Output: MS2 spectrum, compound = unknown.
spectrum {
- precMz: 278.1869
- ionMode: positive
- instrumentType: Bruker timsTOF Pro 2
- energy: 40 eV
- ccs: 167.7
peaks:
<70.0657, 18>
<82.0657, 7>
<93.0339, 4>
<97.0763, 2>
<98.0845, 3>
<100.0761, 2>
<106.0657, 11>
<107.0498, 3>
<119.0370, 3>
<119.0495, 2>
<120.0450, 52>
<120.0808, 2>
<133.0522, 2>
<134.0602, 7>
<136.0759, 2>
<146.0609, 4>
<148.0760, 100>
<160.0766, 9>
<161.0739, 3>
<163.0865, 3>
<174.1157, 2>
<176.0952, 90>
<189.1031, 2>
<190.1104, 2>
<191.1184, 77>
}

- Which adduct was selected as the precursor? [M+H]+
- Which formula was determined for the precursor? C15H24N3O2+
- Which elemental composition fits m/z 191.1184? C11H15N2O+
- Provide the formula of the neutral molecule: C15H23N3O2
- Substructures: amide, phenol, tertiary amine, aniline nitrogen, benzene ring, piperazine
- Annotated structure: CN(C)C(=O)CCN1CCN(c2ccccc2O)CC1
